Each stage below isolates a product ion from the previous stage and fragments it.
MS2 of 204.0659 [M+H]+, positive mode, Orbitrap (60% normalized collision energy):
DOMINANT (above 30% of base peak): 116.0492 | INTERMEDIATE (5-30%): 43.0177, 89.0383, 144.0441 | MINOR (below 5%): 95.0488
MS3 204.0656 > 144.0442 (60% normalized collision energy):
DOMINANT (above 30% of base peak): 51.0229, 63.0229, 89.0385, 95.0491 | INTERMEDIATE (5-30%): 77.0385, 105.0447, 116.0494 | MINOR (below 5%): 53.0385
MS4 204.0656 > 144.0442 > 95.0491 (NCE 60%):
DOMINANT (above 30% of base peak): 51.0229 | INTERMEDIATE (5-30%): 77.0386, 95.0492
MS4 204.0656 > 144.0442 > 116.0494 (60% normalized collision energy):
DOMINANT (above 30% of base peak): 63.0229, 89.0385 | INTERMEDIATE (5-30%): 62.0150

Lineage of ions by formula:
C11H10NO3+ -(C2H4O2)-> C9H6NO+ -(CO)-> C8H6N+
Q: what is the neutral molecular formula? C11H9NO3
Tentative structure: Cc1oc(-c2ccccc2)nc1C(=O)O
